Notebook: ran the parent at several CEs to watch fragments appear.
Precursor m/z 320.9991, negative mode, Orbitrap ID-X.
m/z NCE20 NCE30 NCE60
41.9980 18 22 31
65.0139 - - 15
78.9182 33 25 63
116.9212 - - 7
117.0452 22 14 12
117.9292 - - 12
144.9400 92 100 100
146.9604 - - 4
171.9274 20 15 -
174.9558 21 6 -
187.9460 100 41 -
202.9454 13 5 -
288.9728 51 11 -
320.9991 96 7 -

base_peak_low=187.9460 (C4H3BrN3O-); base_peak_high=144.9400 (C3H2BrN2-)
{"adduct": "[M-H]-", "formula": "C12H11BrN4O2", "smiles": "COc1ccccc1C=NNC(=O)c1[nH]ncc1Br"}
